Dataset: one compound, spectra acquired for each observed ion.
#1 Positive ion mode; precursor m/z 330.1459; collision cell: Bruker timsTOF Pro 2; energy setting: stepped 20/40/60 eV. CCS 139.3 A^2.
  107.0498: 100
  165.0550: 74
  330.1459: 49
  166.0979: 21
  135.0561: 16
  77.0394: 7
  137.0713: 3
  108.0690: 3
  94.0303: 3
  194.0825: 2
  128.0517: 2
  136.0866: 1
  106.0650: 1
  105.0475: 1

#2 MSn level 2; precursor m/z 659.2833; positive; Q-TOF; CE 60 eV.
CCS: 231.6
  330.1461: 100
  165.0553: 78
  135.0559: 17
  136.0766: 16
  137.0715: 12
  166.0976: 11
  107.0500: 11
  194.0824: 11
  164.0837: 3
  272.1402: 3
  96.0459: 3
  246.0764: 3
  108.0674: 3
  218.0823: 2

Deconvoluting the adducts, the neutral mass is 329.1386 from 330.1459 as [M+H]+, 329.1380 from 659.2833 as [2M+H]+.
- Which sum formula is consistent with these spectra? C17H19N3O4
- Major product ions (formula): from the [2M+H]+ precursor, 330.1461 C17H20N3O4+, 165.0553 C9H9O3+, 137.0715 C7H9N2O+, 136.0766 C8H10NO+, 135.0559 C7H7N2O+
- Give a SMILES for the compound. OC(=O)COc1ccc(CN(C)C(=O)c2cnc(C)nc2C)cc1
